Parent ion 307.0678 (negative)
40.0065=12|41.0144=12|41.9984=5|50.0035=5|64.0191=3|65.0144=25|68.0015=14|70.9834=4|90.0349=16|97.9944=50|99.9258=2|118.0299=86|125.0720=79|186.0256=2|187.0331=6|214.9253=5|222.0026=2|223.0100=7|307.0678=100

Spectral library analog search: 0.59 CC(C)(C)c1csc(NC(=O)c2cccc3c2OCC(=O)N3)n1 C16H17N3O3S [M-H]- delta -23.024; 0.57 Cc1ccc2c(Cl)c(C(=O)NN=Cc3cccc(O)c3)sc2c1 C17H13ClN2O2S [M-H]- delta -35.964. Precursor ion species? [M-H]-. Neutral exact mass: 308.0750. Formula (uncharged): C15H17ClN2OS. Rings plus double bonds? 8. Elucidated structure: CCCCC(=O)Nc1ncc(Cc2ccccc2Cl)s1. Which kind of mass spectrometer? Orbitrap ID-X, MSn scans merged into one pseudo-MS2. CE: stepped or merged NCE 20/40/45/60.
